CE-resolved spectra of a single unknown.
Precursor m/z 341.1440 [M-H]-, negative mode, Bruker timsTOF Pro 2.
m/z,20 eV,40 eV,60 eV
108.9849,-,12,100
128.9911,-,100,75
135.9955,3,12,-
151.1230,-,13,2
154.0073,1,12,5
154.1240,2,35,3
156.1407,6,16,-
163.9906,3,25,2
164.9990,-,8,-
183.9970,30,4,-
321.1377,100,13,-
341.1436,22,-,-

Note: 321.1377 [C17H22ClN2O2-] is the top peak at low CE, replaced by 108.9849 [C6H2Cl-] once the energy is high.
fragments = 321.1377 C17H22ClN2O2-; 183.9970 C8H4ClFNO-; 163.9906 C8H3ClNO-; 156.1407 C9H18NO-; 154.1240 C9H16NO-; 151.1230 C9H15N2-; 135.9955 C7H3ClN-; 128.9911 C6H3ClF-
formula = C17H24ClFN2O2
smiles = CC(C)C1(CO)CCCN(C(=O)NCc2ccc(Cl)cc2F)C1
